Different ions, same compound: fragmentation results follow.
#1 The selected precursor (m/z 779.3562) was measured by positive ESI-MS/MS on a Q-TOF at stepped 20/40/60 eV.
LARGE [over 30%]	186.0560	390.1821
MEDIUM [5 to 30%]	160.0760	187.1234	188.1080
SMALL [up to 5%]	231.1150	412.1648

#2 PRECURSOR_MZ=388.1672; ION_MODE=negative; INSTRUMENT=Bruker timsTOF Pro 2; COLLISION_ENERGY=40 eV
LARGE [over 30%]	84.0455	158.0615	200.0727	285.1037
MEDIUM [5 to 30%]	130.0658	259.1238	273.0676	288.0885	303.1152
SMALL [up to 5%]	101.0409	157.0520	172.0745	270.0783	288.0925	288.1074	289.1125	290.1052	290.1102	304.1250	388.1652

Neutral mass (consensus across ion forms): 389.1745 from 779.3562 as [2M+H]+, 389.1745 from 388.1672 as [M-H]-
Formula	C23H23N3O3
Fragments	from the [M-H]- precursor, 285.1037 C19H13N2O-; 200.0727 C12H10NO2-; 158.0615 C10H8NO-; 130.0658 C9H8N-; 84.0455 C4H6NO-
Smiles	Cn1cc(C(=O)NC(CN2CCCC2=O)c2ccccc2)c2ccccc2c1=O
Name	2-methyl-1-oxo-N-[2-(2-oxopyrrolidin-1-yl)-1-phenylethyl]-1,2-dihydroisoquinoline-4-carboxamide
